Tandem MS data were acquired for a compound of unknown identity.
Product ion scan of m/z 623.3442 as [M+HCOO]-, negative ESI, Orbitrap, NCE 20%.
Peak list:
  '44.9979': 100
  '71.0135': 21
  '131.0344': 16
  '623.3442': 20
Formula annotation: C32H50O9
Predicted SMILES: CC1CCC2(OC1)OC1CC3C4CC=C5CC(O)CC(OC6OCC(O)C(O)C6O)C5(C)C4CCC3(C)C1(O)C2C
